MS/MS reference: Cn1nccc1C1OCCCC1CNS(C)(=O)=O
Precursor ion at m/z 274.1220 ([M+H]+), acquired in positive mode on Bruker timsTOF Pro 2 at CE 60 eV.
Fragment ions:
80.050   336 C5H6N+, 94.066   637 C6H8N+, 95.061   851 C5H7N2+, 97.065   227 C6H9O+, 106.065   283 C7H8N+, 107.061   371 C6H7N2+, 121.077   1000 C7H9N2+, 122.085   256 C7H10N2+
CCS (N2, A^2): 155.1
